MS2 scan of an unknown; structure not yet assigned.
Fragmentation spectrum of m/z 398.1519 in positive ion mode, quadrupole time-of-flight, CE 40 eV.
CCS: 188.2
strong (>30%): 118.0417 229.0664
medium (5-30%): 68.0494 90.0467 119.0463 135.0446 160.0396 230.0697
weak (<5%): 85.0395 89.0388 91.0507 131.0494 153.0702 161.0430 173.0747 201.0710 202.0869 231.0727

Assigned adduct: [M+H]+. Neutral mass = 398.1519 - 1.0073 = 397.1446 Da.
Formula: C21H20FN3O4, +2.1 ppm, RDBE 13 (one of 131 candidates at 10 ppm).
Assigned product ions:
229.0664 C14H10FO2+, loss of C7H11N3O2
160.0396 C9H6NO2+, loss of C12H15FN2O2
135.0446 C8H7O2+, loss of C13H14FN3O2
68.0494 C4H6N+, loss of C17H15FN2O4
Fragment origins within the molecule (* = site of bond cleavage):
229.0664 *C(=O)c1cccc(COc2cccc(F)c2)c1
135.0446 *OCc1cccc(C(*)=O)c1
Spectrum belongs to (3R,5R)-1-{3-[(3-fluorophenoxy)methyl]benzoyl}-5-(5-methyl-1,3,4-oxadiazol-2-yl)pyrrolidin-3-ol (C21H20FN3O4); structure given as Cc1nnc(C2CC(O)CN2C(=O)c2cccc(COc3cccc(F)c3)c2)o1.
